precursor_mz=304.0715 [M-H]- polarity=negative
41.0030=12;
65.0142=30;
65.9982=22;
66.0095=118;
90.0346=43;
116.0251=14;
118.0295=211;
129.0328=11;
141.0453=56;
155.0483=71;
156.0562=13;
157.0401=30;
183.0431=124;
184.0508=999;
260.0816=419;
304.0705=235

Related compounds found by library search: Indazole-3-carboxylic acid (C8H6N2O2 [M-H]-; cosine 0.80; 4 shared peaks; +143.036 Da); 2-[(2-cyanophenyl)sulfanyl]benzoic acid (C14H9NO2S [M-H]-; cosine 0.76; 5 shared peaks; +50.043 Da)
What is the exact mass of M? 305.0800
Give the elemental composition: C17H11N3O3
Compound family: Benzoic acids and derivatives
Give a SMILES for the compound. O=C(O)c1cccc(Nc2ncnc3c2oc2ccccc23)c1
Instrument: Orbitrap ID-X, MSn scans merged into one pseudo-MS2
CE: NCE 20/40/45/60 merged
